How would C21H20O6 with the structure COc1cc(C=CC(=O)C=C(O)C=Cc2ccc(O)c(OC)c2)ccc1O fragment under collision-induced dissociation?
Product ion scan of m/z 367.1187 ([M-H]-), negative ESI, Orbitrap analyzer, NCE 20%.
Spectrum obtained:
strong (>30%): 149.0608 173.0607 217.0500
medium (5-30%): 134.0374 175.0399 367.1166
weak (<5%): 191.0557
